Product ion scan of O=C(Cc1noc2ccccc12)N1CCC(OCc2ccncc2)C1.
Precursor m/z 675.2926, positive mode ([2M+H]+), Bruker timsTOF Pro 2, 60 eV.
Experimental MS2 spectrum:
|MZ|Intensity|
|---:|---:|
|338.1499|1.00|
|179.1189|0.53|
|160.0393|0.09|
|189.0683|0.07|
|229.0956|0.06|
|110.0596|0.05|
|177.0672|0.04|
|68.0508|0.03|
